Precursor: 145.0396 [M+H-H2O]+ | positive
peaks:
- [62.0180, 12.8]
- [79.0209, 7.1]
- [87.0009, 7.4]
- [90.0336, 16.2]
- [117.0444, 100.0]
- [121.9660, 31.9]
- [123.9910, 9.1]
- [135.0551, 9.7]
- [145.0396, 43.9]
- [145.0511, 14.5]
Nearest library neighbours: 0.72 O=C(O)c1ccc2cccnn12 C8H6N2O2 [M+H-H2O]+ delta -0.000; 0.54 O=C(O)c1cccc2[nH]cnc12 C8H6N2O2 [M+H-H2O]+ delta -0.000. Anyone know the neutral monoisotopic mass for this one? 162.0429. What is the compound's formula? C8H6N2O2. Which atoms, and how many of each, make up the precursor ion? C8H5N2O+. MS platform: Orbitrap ID-X. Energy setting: NCE 20%.
